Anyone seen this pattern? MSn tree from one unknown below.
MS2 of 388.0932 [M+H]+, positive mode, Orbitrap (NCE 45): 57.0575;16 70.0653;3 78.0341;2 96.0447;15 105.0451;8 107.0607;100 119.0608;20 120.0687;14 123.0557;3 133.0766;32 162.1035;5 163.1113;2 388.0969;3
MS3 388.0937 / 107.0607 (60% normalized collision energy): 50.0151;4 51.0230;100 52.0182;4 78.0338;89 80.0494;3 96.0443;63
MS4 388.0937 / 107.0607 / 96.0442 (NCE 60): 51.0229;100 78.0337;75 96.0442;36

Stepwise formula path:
C16H17F3N3O3S+, minus C10H10F3NO3S gives C6H7N2+
- Chemical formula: C16H16F3N3O3S
- Can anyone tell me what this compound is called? N-methyl-N-[1-(pyridin-2-yl)azetidin-3-yl]-2-(trifluoromethoxy)benzene-1-sulfonamide
- Structure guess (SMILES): CN(C1CN(c2ccccn2)C1)S(=O)(=O)c1ccccc1OC(F)(F)F
